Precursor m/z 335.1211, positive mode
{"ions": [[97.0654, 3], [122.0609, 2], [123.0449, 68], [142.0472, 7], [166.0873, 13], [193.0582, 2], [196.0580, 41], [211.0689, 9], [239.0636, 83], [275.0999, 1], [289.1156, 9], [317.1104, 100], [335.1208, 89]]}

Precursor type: [M+H]+
Anyone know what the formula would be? C17H16F2N2O3
Which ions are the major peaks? 317.1104 C17H15F2N2O2+, 239.0636 C11H9F2N2O2+, 196.0580 C10H8F2NO+
Predicted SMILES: CCc1ccc(C(=O)NC2CCN(c3c(F)cccc3F)C2=O)o1
Instrument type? Bruker timsTOF Pro 2
Which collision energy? 20 eV
CCS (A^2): 176.5
